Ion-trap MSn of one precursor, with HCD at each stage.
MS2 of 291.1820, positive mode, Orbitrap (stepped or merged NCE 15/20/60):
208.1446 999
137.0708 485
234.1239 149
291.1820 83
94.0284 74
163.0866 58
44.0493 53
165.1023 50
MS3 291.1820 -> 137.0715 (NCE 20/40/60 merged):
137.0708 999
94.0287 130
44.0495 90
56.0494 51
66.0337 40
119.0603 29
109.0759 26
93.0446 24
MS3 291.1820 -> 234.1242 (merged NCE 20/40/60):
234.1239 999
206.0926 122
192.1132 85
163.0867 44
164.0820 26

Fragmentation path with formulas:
C15H23N4O2+ -(C8H14N2O)-> C7H9N2O+
C15H23N4O2+ -(C3H7N)-> C12H16N3O2+
adduct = [M+H]+
formula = C15H22N4O2
smiles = CCOc1cccc(N2CCN(C(=O)NC3CC3)CC2)n1
